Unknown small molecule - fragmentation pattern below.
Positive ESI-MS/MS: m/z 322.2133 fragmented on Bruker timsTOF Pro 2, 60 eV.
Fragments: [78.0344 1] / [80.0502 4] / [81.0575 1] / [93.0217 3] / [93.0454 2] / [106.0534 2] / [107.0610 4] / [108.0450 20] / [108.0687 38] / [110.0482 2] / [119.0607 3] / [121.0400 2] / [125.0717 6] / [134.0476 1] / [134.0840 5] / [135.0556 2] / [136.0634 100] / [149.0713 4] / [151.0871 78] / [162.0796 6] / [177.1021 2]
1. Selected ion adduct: [M+H]+
2. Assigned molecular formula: C17H27N3O3
3. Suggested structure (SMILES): C(C)C(CC)(CO)C(=O)N1CCN(c2ccc(OC)cn2)CC1
